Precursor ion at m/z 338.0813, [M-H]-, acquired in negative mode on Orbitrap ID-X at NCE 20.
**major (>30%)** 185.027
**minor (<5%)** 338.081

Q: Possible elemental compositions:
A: C13H19ClFNO6 (+0.2 ppm), C14H17N3O5S (-0.9 ppm), C7H14F5N7OS (-4.4 ppm); 43 CHNOPSFCl formulas within 5 ppm
Q: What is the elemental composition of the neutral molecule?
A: C14H17N3O5S
Q: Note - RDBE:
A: 8
Q: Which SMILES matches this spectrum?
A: c1cc(OCC)ccc1S(=O)(=O)NC(C(=O)O)c1cnn(C)c1
